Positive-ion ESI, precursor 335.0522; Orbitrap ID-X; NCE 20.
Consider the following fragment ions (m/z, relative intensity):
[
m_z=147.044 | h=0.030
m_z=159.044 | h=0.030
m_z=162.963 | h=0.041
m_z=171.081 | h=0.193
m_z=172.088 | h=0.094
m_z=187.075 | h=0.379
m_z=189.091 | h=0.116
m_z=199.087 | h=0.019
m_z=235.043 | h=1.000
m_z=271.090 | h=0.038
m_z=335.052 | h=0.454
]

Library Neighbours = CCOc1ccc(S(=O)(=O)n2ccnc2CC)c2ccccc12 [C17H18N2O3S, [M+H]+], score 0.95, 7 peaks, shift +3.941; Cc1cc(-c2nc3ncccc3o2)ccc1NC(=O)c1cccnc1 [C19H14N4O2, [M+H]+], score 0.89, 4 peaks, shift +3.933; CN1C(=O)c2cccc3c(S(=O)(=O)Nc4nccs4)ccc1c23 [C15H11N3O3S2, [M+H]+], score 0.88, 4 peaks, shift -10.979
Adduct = [M+H]+
Candidate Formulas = C15H14N2O3S2 (+1.0 ppm), C12H15FN2O4S2 (-2.4 ppm), C14H10N2O8 (+3.6 ppm), C12H12F6O2S (-3.9 ppm); 57 CHNOPSFCl formulas within 5 ppm
Formula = C15H14N2O3S2
Precursor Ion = C15H15N2O3S2+
Fragments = 235.043 C12H11O3S+; 172.088 C12H12O+; 171.081 C12H11O+; 162.963 C3H3N2O2S2+
Smiles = CCOc1ccc(S(=O)(=O)Nc2nccs2)c2ccccc12
Name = 4-ethoxy-N-(1,3-thiazol-2-yl)-1-naphthalenesulfonamide
